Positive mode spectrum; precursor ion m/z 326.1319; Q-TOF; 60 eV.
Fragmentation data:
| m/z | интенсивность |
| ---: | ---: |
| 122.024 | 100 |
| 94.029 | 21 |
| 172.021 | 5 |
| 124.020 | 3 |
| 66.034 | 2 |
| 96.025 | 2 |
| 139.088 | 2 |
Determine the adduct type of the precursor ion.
[M+H]+
Molecular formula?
C15H17F2N3O3
Give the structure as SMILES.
c1cc(C(=O)N2CC3CN(C(C)=O)CC3C2)cnc1OC(F)F
